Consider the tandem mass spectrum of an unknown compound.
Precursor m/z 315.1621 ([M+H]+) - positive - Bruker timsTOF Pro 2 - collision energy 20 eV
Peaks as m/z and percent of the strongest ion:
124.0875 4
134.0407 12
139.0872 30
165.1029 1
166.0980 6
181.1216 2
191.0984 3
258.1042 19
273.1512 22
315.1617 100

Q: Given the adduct [M+H]+, what is the neutral mass? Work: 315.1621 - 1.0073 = 314.1548 Da.
A 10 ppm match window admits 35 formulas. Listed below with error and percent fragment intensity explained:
C17H19FN4O +1.7 ppm, 100%
C14H20F2N4O2 -1.9 ppm, 59%
C10H16F2N10 +6.6 ppm, 61%
C12H22N6O2S +7.4 ppm, 100%
C14H23FN4OS -9.0 ppm, 59%
Equal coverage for C17H19FN4O and C12H22N6O2S in the MS/MS; the formula we report is C17H19FN4O (+1.7 ppm, RDBE 10).
My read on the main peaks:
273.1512 C15H18FN4+, loss of C2H2O
258.1042 C14H13FN3O+, loss of C3H7N
166.0980 C8H12N3O+, loss of C9H8FN
139.0872 C7H11N2O+, loss of C10H9FN2
134.0407 C8H5FN+, loss of C9H15N3O
Our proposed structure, C(#N)c1cc(CN2CCCC(c3nnc(C)o3)C2C)ccc1F, matches the formula C17H19FN4O.
